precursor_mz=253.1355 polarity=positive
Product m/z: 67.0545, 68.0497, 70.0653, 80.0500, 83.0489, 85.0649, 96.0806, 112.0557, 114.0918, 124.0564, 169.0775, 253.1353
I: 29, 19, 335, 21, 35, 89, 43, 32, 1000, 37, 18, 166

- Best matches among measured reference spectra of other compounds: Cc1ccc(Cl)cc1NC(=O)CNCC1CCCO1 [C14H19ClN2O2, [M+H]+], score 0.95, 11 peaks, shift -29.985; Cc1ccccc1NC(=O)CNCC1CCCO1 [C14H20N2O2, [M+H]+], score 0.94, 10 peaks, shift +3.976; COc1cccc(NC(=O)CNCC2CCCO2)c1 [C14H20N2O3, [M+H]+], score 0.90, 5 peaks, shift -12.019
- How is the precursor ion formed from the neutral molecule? [M+H]+
- Mass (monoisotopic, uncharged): 252.1274
- MolecularFormula: C13H17FN2O2
- Exercise: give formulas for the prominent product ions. 114.0918 C6H12NO+; 85.0649 C5H9O+; 70.0653 C4H8N+
- Structural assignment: O=C(CNCC1CCCO1)Nc1ccc(F)cc1
- MS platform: Bruker timsTOF Pro 2
- Energy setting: 20/40/60 eV combined
- Collision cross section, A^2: 161.7
